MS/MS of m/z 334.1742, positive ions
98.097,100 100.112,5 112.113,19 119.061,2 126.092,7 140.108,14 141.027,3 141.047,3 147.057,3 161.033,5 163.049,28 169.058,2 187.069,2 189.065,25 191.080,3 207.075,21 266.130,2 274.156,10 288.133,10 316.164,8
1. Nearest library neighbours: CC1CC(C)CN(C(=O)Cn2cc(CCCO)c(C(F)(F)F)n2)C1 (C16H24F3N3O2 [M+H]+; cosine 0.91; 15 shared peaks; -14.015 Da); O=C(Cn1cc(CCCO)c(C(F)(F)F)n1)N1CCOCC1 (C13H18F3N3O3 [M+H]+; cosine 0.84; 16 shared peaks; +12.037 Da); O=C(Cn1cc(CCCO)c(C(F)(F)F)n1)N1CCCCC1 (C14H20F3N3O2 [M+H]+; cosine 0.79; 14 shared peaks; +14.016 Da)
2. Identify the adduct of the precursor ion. [M+H]+
3. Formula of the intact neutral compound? C15H22F3N3O2
4. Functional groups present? amide, alcohol, pyrazole, trifluoromethyl
5. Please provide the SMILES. C1CCCCCN1C(=O)Cn1cc(CCCO)c(C(F)(F)F)n1
6. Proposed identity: 1-(azepan-1-yl)-2-[4-(3-hydroxypropyl)-3-(trifluoromethyl)-1H-pyrazol-1-yl]ethan-1-one
7. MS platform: Bruker timsTOF Pro 2
8. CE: 40 eV
9. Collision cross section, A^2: 177.4
